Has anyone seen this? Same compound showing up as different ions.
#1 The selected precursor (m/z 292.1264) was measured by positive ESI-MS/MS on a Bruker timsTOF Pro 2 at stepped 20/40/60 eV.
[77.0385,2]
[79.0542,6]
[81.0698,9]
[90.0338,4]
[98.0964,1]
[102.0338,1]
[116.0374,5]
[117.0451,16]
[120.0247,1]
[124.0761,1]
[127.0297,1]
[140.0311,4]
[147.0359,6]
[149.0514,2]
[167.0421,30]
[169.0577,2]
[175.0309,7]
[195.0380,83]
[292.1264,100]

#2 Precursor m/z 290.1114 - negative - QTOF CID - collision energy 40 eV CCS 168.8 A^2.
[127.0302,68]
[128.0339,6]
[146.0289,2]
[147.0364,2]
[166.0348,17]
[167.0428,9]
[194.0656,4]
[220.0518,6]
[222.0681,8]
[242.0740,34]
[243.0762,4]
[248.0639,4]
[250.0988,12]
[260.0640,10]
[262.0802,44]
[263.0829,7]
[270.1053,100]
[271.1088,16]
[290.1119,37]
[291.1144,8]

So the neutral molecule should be 291.1191 from 292.1264 as [M+H]+; 291.1187 from 290.1114 as [M-H]-.
Which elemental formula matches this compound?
C15H15F2N3O
Annotate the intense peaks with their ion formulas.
from the [M+H]+ precursor, 195.0380 C9H5F2N2O+, 175.0309 C9H4FN2O+, 167.0421 C8H5F2N2+, 117.0451 C7H5N2+, 81.0698 C6H9+
Inferred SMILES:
n1c(C(F)F)[nH]c2ccc(C(=O)N3CC4CCC4C3)cc12
